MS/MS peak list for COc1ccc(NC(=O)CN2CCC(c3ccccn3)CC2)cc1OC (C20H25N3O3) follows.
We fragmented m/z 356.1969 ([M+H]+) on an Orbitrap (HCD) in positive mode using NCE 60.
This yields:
strong (>30%): 70.065 [C4H8N+] 132.080 [C9H10N+] 175.123 [C11H15N2+]
medium (5-30%): 96.080 [C6H10N+] 117.057 [C8H7N+] 118.065 [C8H8N+] 144.081 [C10H10N+] 146.096 [C10H12N+]
